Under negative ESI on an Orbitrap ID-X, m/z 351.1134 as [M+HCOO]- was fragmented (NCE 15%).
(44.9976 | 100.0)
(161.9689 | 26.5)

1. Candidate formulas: C14H18N4O2S (+0.5 ppm), C9H21F3N4S2 (-2.5 ppm), C11H19FN4O3S (-3.2 ppm), C9H19ClN8S (+3.3 ppm), C11H16F2N4O4 (+4.0 ppm); 22 CHNOPSFCl formulas within 5 ppm
2. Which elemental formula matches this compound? C14H18N4O2S
